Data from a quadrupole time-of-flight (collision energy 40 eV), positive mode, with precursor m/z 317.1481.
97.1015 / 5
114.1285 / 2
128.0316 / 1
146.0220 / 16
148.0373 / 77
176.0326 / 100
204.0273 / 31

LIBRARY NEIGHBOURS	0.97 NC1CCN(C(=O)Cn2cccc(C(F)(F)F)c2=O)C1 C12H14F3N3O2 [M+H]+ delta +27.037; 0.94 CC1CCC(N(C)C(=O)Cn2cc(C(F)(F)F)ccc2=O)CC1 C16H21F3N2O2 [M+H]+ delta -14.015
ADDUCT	[M+H]+
NEUTRAL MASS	316.1399
FORMULA	C15H19F3N2O2
RDBE	6
SMILES	CC1CCCCC1NC(=O)Cn1cccc(C(F)(F)F)c1=O
